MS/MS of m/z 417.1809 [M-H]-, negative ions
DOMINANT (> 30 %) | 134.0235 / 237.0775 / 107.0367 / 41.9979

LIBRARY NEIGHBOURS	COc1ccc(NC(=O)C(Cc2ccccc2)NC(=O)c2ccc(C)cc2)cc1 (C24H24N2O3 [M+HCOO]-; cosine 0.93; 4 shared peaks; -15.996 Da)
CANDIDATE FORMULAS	C21H30F3O3P (-0.7 ppm), C12H31ClN8O4S (+1.0 ppm), C22H30ClF3O2 (-1.1 ppm), C17H36ClO7P (-1.3 ppm), C25H26N2O4 (-2.6 ppm); 69 CHNOPSFCl formulas within 5 ppm
FORMULA	C25H26N2O4
DIAGNOSTIC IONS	41.9979 = cyanate
SMILES	N(C(=O)C(Cc1ccccc1)NC(=O)c1ccc(OC)cc1)c1ccc(OCC)cc1
INSTRUMENT	Orbitrap ID-X
COLLISION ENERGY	60% (normalized)
